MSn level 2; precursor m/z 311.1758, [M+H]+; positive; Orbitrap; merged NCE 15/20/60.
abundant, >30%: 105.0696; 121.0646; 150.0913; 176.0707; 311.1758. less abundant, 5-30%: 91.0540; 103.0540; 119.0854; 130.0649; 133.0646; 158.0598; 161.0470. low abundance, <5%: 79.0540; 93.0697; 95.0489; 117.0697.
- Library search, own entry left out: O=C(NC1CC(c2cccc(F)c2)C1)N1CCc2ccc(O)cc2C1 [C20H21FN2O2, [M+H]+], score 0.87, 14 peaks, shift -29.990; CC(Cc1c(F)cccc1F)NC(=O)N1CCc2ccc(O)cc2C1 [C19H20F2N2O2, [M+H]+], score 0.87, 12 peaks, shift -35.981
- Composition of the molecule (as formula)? C19H22N2O2
- What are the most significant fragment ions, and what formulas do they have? 176.0707 C10H10NO2+; 150.0913 C9H12NO+; 105.0696 C8H9+
- Connectivity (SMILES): Cc1cccc(CCNC(=O)N2CCc3ccc(O)cc3C2)c1
